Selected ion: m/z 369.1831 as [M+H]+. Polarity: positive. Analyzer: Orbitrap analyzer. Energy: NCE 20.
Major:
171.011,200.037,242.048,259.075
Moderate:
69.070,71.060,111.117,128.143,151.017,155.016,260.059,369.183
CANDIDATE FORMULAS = C15H26F2N2O6 (-0.2 ppm), C11H25FN8O3S (+1.1 ppm), C21H24F4O (-1.4 ppm), C17H31F2O2PS (+2.1 ppm), C18H28N2O4S (-3.1 ppm); 34 CHNOPSFCl formulas within 5 ppm
FORMULA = C18H28N2O4S
SMILES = COc1ccc(S(=O)(=O)NCCC(=O)NC2CCCCCCC2)cc1
